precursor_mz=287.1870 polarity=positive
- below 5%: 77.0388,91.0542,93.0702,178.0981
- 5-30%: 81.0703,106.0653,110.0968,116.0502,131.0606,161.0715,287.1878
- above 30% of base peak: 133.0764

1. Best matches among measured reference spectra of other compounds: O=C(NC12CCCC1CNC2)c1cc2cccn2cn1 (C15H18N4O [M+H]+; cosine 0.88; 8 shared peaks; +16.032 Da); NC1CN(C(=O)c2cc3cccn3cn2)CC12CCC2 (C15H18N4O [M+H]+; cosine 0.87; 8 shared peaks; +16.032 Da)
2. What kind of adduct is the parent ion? [M+H]+
3. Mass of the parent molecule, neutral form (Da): 286.1794
4. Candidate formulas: C8H24ClFN8 (+0.3 ppm), C16H22N4O (+1.3 ppm), C15H27ClN2O (-5.1 ppm), C10H24F2N4O3 (-6.7 ppm); 10 CHNOPSFCl formulas within 10 ppm
5. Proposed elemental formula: C16H22N4O
6. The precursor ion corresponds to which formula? C16H23N4O+
7. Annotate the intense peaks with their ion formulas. 161.0715 C9H9N2O+; 133.0764 C8H9N2+; 110.0968 C7H12N+; 106.0653 C7H8N+; 81.0703 C6H9+
8. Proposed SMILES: NC1CN(C(=O)c2ccc3c(n2)CNCC3)CC12CCC2
9. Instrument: Bruker timsTOF Pro 2
10. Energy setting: 40 eV
11. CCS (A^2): 173.3
